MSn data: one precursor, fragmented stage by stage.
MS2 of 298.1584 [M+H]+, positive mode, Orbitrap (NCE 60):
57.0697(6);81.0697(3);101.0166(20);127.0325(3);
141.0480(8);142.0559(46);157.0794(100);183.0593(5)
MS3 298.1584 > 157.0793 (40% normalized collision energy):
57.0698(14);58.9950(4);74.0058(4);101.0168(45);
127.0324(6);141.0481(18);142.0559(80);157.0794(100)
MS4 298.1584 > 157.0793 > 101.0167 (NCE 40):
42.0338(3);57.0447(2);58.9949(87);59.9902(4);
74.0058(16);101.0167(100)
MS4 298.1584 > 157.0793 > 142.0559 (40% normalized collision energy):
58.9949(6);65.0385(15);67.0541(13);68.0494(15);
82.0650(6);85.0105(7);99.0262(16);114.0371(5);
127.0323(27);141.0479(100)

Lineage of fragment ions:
C14H24N3O2S+ -(C7H11NO2)-> C7H13N2S+ -(C4H8)-> C3H5N2S+
C14H24N3O2S+ -(C7H11NO2)-> C7H13N2S+ -(CH3)-> C6H10N2S+
- Neutral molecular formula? C14H23N3O2S
- Assigned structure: C1C(O)C(C)(C)C1NC(=O)Nc1ncc(C(C)(C)C)s1
